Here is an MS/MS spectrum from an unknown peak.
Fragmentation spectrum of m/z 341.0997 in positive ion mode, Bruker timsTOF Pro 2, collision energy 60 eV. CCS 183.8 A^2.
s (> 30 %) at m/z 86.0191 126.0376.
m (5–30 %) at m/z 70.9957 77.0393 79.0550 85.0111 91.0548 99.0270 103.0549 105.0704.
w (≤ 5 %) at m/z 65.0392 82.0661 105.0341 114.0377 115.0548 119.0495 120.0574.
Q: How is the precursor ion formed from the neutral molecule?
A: [M+H]+
Q: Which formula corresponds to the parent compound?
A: C15H20N2O3S2
Q: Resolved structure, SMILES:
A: c1(OC)c(C)cc(S(=O)(=O)NCc2nc(C)c(C)s2)cc1C
